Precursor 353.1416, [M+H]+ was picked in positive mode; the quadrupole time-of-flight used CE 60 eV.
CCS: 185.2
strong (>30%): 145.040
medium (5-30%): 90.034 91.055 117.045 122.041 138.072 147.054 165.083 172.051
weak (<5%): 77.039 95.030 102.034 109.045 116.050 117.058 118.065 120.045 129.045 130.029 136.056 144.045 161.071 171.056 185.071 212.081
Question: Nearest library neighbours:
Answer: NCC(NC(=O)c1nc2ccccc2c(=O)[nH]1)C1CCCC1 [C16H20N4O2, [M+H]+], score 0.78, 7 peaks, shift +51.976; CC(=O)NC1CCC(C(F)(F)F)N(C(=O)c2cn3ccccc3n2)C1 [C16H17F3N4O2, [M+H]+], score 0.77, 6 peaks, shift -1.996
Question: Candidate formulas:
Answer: C12H17FN10S (+0.2 ppm), C19H17FN4O2 (+2.2 ppm), C10H23ClF2N4O5 (+5.2 ppm), C13H25ClF4N2S (-5.6 ppm), C15H26Cl2N2O3 (+6.5 ppm); 84 CHNOPSFCl formulas within 10 ppm
Question: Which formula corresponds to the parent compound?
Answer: C19H17FN4O2
Question: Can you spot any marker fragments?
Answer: 109.045 = fluorobenzyl; 77.039 = phenyl
Question: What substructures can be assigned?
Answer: amide; aniline nitrogen; benzene ring; piperazine; pyrimidine; aryl fluoride
Question: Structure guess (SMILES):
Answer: O=C(c1nc2ccccc2c(=O)[nH]1)N1CCN(c2ccccc2F)CC1
